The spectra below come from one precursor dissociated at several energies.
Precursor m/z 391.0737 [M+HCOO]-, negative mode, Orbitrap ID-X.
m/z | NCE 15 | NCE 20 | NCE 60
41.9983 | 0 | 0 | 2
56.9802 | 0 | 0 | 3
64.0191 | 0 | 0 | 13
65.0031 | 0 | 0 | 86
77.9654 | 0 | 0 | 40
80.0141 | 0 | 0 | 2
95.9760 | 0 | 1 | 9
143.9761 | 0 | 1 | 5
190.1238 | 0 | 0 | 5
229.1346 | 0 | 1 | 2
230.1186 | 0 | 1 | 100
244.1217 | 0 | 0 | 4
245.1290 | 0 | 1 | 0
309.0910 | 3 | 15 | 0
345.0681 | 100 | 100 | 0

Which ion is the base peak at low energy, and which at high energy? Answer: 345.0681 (C14H18ClN2O4S-) and 230.1186 (C14H16NO2-), respectively.
- Fragment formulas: 345.0681 C14H18ClN2O4S-, 309.0910 C14H17N2O4S-, 230.1186 C14H16NO2-, 77.9654 NO2S-, 65.0031 C4HO-, 64.0191 C4H2N-
- Assigned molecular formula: C14H19ClN2O4S
- Chemical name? N-(1-{bicyclo[2.2.1]heptan-2-yl}ethyl)-5-chloro-4-sulfamoylfuran-2-carboxamide
- Resolved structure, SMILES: CC(NC(=O)c1cc(S(N)(=O)=O)c(Cl)o1)C1CC2CCC1C2
